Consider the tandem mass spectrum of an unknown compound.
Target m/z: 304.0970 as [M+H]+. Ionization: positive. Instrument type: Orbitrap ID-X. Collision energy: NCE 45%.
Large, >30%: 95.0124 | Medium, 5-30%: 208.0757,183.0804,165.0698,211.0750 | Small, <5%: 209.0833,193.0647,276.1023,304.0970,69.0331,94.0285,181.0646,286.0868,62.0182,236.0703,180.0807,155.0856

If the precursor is [M+H]+, then M = 304.0970 - 1.0073 = 303.0897 Da.
With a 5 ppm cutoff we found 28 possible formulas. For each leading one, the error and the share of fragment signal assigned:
C10H15FN5O3P +0.2 ppm, 99%
C11H15ClFN5O2 -0.4 ppm, 99%
C19H13NO3 +0.6 ppm, 99%
C9H11F2N7O3 +1.9 ppm, 96%
C16H14FNO4 -3.2 ppm, 99%
Coverage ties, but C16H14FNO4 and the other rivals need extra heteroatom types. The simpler C19H13NO3 is right (+0.6 ppm; RDBE 14).
Which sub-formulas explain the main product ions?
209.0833 C14H11NO+, loss of C5H3O2
208.0757 C14H10NO+, loss of C5H4O2
193.0647 C14H9O+, loss of C5H5NO2
165.0698 C13H9+, loss of C6H5NO3
95.0124 C5H3O2+, loss of C14H11NO
Which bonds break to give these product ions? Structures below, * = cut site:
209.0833 *Nc1ccc(-c2cc3ccccc3o2)cc1
208.0757 *Nc1ccc(-c2cc3ccccc3o2)cc1
193.0647 *c1ccc(-c2cc3ccccc3o2)cc1
95.0124 *C(=O)c1ccco1
Annotation: O=C(Nc1ccc(-c2cc3ccccc3o2)cc1)c1ccco1, C19H13NO3
